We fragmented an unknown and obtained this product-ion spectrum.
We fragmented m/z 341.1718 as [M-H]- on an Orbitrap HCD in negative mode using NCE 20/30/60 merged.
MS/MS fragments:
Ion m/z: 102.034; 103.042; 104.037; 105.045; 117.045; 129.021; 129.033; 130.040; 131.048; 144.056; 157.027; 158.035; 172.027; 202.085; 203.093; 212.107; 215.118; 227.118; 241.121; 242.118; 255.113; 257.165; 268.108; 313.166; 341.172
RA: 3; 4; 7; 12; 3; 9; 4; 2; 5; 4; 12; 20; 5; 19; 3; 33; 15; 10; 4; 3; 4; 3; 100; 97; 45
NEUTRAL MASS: 342.1804
PRECURSOR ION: C17H21N6O2-
FRAGMENTS: 158.035 C8H4N3O-; 129.033 C7H3N3-; 103.042 C7H5N-
FORMULA: C17H22N6O2
RDBE: 10
GROUPS: amide, benzene ring
SMILES: CN(C)C(=O)c1nnn(-c2ccc(NC(=O)CC3CCCC3)cc2)n1
